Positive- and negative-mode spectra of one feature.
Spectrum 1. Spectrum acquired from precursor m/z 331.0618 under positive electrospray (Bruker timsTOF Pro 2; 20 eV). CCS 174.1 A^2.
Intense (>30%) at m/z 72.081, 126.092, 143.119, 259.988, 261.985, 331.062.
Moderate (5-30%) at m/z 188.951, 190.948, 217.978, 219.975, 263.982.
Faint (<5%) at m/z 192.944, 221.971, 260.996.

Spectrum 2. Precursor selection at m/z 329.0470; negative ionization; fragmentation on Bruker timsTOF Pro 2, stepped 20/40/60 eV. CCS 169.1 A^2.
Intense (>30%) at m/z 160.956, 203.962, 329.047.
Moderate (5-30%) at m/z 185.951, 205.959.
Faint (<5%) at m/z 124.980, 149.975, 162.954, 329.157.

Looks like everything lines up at 330.0545 from 331.0618 as [M+H]+, 330.0543 from 329.0470 as [M-H]- neutral.
1. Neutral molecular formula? C14H16Cl2N2O3
2. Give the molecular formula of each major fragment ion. from the [M-H]- precursor, 203.962 C7H4Cl2NO2-; 185.951 C7H2Cl2NO-; 160.956 C6H3Cl2O-; 124.980 C6H2ClO-
3. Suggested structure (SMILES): O=C(NCCC(=O)N1CCCC1)c1ccc(Cl)c(Cl)c1O
4. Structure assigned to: 3,4-dichloro-2-hydroxy-N-[3-oxo-3-(pyrrolidin-1-yl)propyl]benzamide
